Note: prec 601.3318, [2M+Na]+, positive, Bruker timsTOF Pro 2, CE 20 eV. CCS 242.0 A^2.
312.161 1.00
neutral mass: 289.1712
formula: C14H27NO3S
precursor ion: C28H54N2NaO6S2+
fragments: 312.161 C14H27NNaO3S+
